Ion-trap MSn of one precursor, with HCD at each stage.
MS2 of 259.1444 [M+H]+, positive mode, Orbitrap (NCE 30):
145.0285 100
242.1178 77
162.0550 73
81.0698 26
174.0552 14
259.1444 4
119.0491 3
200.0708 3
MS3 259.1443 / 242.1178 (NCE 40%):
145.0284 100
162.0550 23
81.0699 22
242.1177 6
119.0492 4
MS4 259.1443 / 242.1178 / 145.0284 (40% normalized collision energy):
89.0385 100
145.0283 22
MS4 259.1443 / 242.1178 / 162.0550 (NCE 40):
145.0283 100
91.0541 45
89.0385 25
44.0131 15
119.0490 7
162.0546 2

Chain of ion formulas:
C15H19N2O2+, minus H3N gives C15H16NO2+, minus C6H11N gives C9H5O2+
C15H19N2O2+, minus H3N gives C15H16NO2+, minus C6H8 gives C9H8NO2+
Q: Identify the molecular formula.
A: C15H18N2O2
Q: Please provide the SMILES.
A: NCC1CCCC1NC(=O)c1cc2ccccc2o1
